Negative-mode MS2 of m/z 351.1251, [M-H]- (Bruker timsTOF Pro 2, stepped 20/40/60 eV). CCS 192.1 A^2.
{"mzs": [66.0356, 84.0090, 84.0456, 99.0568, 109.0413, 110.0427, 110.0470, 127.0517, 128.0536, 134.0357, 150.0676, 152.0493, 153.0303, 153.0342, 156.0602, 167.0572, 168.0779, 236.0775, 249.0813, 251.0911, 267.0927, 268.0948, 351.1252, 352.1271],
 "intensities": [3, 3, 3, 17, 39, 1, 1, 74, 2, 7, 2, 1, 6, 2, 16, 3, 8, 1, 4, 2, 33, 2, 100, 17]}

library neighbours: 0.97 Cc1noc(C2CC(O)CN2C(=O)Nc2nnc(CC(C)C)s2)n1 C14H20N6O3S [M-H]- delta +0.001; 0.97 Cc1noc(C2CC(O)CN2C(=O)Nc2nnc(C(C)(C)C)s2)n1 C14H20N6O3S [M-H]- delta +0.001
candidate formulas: C14H20N6O3S (+1.8 ppm), C13H24F4O4S (-2.2 ppm), C12H17FN10S (-5.3 ppm); 85 CHNOPSFCl formulas within 10 ppm
formula: C14H20N6O3S
precursor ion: C14H19N6O3S-
fragments: 267.0927 C11H15N4O2S-; 249.0813 C11H13N4OS-; 168.0779 C7H10N3O2-; 156.0602 C6H10N3S-; 134.0357 C6H4N3O-; 127.0517 C5H7N2O2-; 109.0413 C5H5N2O-; 99.0568 C4H7N2O-
groups: alcohol, urea, pyrrolidine
name: (2R,4S)-N-(5-butyl-1,3,4-thiadiazol-2-yl)-4-hydroxy-2-(3-methyl-1,2,4-oxadiazol-5-yl)pyrrolidine-1-carboxamide
smiles: c1(NC(=O)N2CC(O)CC2c2nc(C)no2)nnc(CCCC)s1
